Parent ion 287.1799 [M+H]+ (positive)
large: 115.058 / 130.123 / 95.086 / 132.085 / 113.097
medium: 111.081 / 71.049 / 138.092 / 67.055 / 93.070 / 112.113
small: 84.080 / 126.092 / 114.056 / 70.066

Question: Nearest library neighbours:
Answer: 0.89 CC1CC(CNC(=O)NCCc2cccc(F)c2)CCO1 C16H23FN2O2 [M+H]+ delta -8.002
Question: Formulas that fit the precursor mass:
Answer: C14H26N2O2S (+3.9 ppm), C16H24F2O2 (-6.3 ppm), C11H24F2N2O4 (+7.7 ppm), C9H24F2N6S (-8.7 ppm), C15H27O3P (+9.9 ppm); 14 CHNOPSFCl formulas within 10 ppm
Question: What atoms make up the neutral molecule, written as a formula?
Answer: C14H26N2O2S
Question: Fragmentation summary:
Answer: 132.085 C6H14NS+; 130.123 C7H16NO+; 115.058 C6H11S+; 113.097 C7H13O+; 95.086 C7H11+
Question: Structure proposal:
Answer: CSC1CCC(NC(=O)NCCC2CCCCO2)C1
Question: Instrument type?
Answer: Bruker timsTOF Pro 2
Question: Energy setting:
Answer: 40 eV
Question: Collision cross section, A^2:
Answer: 171.3
